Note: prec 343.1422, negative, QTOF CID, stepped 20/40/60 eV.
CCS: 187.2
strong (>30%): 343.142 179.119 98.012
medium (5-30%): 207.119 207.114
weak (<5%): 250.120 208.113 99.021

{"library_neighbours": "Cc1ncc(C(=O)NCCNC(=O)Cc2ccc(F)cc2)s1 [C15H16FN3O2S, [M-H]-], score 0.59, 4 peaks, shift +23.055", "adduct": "[M-H]-", "formula": "C17H20N4O4", "fragments": "207.114 C11H15N2O2-, 179.119 C10H15N2O-, 99.021 C3H3N2O2-, 98.012 C3H2N2O2-", "smiles": "O=C1NC2(CCCCCCC2)C(=O)N1Cc1nc(-c2ccoc2)no1"}
